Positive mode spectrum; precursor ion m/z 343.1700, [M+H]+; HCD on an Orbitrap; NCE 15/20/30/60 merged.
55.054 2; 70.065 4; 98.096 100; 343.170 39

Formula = C17H22N6S
Rdbe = 10
Smiles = N1(Cc2nnc3sc(-c4cccc(N(C)C)c4)nn23)CCCCC1
